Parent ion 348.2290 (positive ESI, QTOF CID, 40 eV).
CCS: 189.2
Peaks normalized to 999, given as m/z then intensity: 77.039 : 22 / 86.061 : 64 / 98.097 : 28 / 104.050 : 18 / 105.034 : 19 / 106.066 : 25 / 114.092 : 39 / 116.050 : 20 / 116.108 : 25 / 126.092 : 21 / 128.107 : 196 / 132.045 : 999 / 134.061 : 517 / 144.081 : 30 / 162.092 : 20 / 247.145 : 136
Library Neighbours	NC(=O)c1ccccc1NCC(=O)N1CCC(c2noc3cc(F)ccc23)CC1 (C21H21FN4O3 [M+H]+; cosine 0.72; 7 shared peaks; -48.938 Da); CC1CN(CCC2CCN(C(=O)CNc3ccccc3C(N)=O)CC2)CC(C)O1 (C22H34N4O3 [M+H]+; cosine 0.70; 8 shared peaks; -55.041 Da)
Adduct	[M+H]+
Neutral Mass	347.2209
Formula	C19H29N3O3
Fragments	134.061 C8H8NO+; 132.045 C8H6NO+; 128.107 C7H14NO+
Smiles	CCN(CC)C(=O)c1ccccc1NCC(=O)N1CC(C)OC(C)C1
